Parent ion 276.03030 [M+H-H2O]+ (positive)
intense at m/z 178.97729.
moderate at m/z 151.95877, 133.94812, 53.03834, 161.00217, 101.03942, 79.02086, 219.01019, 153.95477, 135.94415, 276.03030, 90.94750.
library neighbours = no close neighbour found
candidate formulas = C13H8FNO6 (+0.1 ppm), C11H10F3NO3S (+0.8 ppm), C8H15Cl2F2N3S (+1.4 ppm), C7H9F2N7S2 (+2.4 ppm), C6H14ClF2N5S2 (-3.9 ppm); 29 CHNOPSFCl formulas within 5 ppm
formula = C11H10F3NO3S
smiles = FC(F)(F)c1cscc1C(=O)NCC1(C(=O)O)CC1
instrument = Orbitrap ID-X
collision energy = NCE 30
